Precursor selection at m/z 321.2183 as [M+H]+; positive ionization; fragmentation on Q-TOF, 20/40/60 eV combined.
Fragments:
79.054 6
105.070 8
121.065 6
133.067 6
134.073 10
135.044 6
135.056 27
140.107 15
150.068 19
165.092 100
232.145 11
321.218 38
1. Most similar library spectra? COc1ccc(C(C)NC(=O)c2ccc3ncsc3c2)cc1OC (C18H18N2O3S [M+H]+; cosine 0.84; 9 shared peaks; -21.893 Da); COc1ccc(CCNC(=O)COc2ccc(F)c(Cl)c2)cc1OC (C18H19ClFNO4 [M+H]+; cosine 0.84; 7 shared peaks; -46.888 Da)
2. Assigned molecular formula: C18H28N2O3
3. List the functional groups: amide, methoxy, tertiary amine, benzene ring, piperidine
4. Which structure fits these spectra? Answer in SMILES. COc1ccc(C(C)NC(=O)C2CCN(C)C(C)C2)cc1OC
